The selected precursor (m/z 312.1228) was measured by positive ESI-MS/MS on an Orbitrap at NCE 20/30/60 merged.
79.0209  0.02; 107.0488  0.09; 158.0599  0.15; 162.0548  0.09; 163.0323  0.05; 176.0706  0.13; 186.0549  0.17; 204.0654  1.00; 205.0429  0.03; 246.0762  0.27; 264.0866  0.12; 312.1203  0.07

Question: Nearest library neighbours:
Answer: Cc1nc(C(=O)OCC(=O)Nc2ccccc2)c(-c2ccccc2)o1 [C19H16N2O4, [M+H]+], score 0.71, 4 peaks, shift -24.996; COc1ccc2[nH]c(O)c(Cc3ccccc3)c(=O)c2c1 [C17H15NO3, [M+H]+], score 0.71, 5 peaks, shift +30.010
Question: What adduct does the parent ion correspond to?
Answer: [M+H]+
Question: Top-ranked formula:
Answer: C18H17NO4
Question: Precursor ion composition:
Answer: C18H18NO4+
Question: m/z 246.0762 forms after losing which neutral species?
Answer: C5H6
Question: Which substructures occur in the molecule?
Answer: ester; imide; benzene ring
Question: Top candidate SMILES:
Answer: CC(=O)Oc1ccc(N2C(=O)C3C4C=CC(C4)C3C2=O)c(C)c1
